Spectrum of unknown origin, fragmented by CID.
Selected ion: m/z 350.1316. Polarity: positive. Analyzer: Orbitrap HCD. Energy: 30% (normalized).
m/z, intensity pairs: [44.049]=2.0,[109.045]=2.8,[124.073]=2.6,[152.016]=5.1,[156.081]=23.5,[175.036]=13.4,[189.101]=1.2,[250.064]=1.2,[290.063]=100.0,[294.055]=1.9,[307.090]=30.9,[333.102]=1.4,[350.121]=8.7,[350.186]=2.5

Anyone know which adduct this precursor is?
[M+H]+
What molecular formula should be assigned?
C20H19N3OS
Top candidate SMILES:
CN1CCc2c(sc3c2C(=O)NC(c2ccc4ccccc4c2)N3)C1
